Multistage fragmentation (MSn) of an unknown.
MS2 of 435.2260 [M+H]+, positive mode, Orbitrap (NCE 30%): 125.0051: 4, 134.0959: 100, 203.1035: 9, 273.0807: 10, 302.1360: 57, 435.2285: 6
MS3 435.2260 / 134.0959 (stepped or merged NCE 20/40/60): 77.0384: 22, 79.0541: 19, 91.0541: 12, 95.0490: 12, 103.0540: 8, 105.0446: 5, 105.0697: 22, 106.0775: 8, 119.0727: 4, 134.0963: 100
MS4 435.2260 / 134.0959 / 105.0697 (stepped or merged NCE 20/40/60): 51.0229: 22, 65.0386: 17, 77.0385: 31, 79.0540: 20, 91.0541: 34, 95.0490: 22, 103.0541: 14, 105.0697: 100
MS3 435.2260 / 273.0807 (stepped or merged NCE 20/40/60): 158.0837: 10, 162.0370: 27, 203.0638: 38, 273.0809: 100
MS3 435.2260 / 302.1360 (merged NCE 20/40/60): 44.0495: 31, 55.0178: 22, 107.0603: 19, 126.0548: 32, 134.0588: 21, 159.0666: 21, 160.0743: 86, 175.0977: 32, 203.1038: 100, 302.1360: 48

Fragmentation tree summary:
C22H27N8O2+, minus C13H15N7O2 gives C9H12N+, minus CH3N gives C8H9+
C22H27N8O2+, minus C9H11N gives C13H16N7O2+
Question: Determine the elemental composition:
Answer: C22H26N8O2
Question: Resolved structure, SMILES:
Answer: N1(c2ncnc3c2nnn3C)CCN(C(=O)C2CC(=O)N(c3ccc(C)c(C)c3)C2)CC1
